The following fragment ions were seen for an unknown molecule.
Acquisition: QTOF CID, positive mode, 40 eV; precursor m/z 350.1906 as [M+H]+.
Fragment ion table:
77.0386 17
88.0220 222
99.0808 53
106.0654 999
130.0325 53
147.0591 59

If [M+H]+ is correct, the neutral compound is 350.1906 - 1.0073 = 349.1833 Da.
Taking C18H27N3O2S from the 38 candidates at 10 ppm (+2.7 ppm error, RDBE 7).
Explained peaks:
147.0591 C5H11N2OS+, loss of C13H17NO
130.0325 C5H8NOS+, loss of C13H20N2O
106.0654 C7H8N+, loss of C11H20N2O2S
99.0808 C6H11O+, loss of C12H17N3OS
88.0220 C3H6NS+, loss of C15H22N2O2
Observed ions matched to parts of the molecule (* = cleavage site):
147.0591 *N(C)C(=O)C1CSCN1*
130.0325 *CC(=O)N1CSCC1*
106.0654 *CCc1ccncc1
99.0808 *C(=O)CC(C)(C)C
The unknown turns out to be 3-(3,3-dimethylbutanoyl)-N-methyl-N-[2-(pyridin-4-yl)ethyl]-1,3-thiazolidine-4-carboxamide; its formula is C18H27N3O2S and its SMILES is CN(CCc1ccncc1)C(=O)C1CSCN1C(=O)CC(C)(C)C.
